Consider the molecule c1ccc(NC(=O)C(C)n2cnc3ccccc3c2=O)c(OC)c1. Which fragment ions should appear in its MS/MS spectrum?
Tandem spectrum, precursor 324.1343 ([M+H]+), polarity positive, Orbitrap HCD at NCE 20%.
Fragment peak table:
147.0552 0.27 "C8H7N2O+"
150.0913 0.12 "C9H12NO+"
161.0709 0.13 "C9H9N2O+"
173.0713 0.02 "C10H9N2O+"
178.0863 0.21 "C10H12NO2+"
201.0659 0.09 "C11H9N2O2+"
324.1339 1.00 "C18H18N3O3+"
